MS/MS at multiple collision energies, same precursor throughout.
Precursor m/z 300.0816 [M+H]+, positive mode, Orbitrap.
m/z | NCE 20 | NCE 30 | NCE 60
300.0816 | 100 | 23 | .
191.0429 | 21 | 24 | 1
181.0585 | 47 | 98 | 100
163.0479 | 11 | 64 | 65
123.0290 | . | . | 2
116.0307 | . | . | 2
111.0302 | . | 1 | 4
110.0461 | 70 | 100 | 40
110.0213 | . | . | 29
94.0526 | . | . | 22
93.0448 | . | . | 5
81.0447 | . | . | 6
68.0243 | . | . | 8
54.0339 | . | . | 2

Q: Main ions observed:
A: 163.0479 C6H6F3N2+; 110.0461 C3H4N5+
Q: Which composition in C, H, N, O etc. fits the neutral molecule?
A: C10H8F3N7O
Q: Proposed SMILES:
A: c1(-c2noc(Cc3ccn(CC(F)(F)F)n3)n2)ncn[nH]1
